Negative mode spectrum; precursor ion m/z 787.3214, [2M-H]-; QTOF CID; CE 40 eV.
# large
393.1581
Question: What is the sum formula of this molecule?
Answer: C21H22N4O4
